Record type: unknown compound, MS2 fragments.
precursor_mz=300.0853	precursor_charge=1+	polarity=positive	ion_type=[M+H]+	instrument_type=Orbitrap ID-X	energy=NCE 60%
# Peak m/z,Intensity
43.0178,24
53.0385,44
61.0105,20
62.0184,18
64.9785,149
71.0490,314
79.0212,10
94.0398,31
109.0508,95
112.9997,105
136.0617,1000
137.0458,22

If [M+H]+ is correct, the neutral compound is 300.0853 - 1.0073 = 299.0780 Da.
Mass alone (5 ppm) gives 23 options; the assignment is C10H14N5O4P, error -1.1 ppm, RDBE 7.
Product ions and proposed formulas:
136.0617 C5H6N5+, loss of C5H9O4P
112.9997 CH6O4P+, loss of C9H9N5
71.0490 C4H7O+, loss of C6H8N5O3P
64.9785 H2O2P+, loss of C10H13N5O2
53.0385 C4H5+, loss of C6H10N5O4P
Verdict: Besifovir, formula C10H14N5O4P, SMILES Nc1ncc2ncn(CC3(OCP(=O)(O)O)CC3)c2n1.
How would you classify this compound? Purines and purine derivatives
